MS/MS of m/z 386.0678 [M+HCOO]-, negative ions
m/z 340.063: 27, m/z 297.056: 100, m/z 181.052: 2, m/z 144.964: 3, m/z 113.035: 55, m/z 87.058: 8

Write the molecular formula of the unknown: C15H17Cl2N3O2
Which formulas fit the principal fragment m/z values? 340.063 C15H16Cl2N3O2-; 297.056 C14H15Cl2N2O-; 113.035 C4H5N2O2-; 87.058 C3H7N2O-
Key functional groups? amide, urea, benzene ring, aryl chloride
Candidate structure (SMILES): CC(NC(N)=O)C(=O)N1CC=C(c2ccc(Cl)c(Cl)c2)CC1
Instrument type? Bruker timsTOF Pro 2
Collision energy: stepped 20/40/60 eV
CCS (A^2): 187.7
